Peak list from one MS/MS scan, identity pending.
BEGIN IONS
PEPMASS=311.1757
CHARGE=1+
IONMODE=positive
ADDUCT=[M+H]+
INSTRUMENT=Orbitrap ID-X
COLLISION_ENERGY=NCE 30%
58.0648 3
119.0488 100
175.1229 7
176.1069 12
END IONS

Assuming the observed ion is [M+H]+, M is 311.1757 - 1.0073 = 310.1684 Da.
Against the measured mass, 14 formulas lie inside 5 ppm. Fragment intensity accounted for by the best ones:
C19H22N2O2 +1.0 ppm, 100%
C16H23FN2O3 -2.7 ppm, 100%
C14H23ClN6 +3.7 ppm, 17%
C17H27O3P -4.4 ppm, 83%
C18H27ClO2 -4.9 ppm, 83%
Equal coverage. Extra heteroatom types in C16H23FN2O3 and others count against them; C19H22N2O2 stands (+1.0 ppm, RDBE 10).
Diagnostic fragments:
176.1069 C11H14NO+, loss of C8H9NO
175.1229 C11H15N2+, loss of C8H8O2
119.0488 C8H7O+, loss of C11H16N2O
This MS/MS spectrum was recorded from Cc1ccccc1C(=O)NCC(C)NC(=O)c1ccccc1C, which has the formula C19H22N2O2.
